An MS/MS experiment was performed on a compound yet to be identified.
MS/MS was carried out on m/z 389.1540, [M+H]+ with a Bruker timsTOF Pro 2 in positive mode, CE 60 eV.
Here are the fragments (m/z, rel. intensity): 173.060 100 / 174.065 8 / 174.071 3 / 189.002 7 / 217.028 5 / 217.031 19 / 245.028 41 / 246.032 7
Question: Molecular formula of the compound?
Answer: C20H24N2O4S
Question: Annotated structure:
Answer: CN(CC(=O)NC(C)(C)C)C(=O)c1ccc(-c2ccc3c(c2)OCCO3)s1
